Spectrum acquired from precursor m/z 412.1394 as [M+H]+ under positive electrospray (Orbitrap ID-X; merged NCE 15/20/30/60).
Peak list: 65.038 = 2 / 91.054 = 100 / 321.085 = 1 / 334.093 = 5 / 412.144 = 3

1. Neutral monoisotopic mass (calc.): 411.1318
2. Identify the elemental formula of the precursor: C22H22NO7+
3. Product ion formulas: 334.093 C16H16NO7+; 91.054 C7H7+
4. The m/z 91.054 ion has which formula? C7H7+
5. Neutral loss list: C6H6 (benzene) to 334.093
6. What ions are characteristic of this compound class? 91.054 = benzyl/tropylium
7. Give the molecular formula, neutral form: C22H21NO7
8. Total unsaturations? 13
9. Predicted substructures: amide; methoxy; benzene ring
10. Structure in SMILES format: COc1cc(NC(=O)c2cc(=O)c(OCc3ccccc3)co2)cc(OC)c1OC
